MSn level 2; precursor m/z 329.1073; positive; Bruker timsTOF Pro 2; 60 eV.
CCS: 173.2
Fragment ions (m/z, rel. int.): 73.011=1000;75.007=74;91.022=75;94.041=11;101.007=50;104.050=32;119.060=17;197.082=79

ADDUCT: [M+H]+
NEUTRAL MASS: 328.0994
PRECURSOR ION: C16H17N4O2S+
FRAGMENTS: 197.082 C11H9N4+; 101.007 C4H5OS+; 91.022 C3H7OS+; 73.011 C3H5S+
FORMULA: C16H16N4O2S
RDBE: 11
GROUPS: ester; methoxy; thioether; benzene ring
SMILES: COC(=O)CC(C)Sc1ccc2nnc(-c3ccccc3)n2n1
